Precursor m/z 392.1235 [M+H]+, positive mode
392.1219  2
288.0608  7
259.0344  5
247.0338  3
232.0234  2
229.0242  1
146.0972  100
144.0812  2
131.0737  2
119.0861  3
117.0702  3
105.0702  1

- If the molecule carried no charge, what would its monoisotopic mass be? 391.1155
- Which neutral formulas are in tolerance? C22H18FN3OS (+1.9 ppm), C14H14F5N7O (-4.5 ppm), C16H20ClF6NO (+6.3 ppm); 141 CHNOPSFCl formulas within 10 ppm
- Which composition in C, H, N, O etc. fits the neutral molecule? C22H18FN3OS
- Determine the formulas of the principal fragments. 288.0608 C14H11FN3OS+; 259.0344 C13H8FN2OS+
- Any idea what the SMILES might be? O=c1[nH]c(CN2CCc3ccccc3C2)nc2cc(-c3ccc(F)cc3)sc12
- MS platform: Bruker timsTOF Pro 2
- Energy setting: 40 eV
- CCS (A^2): 197.6
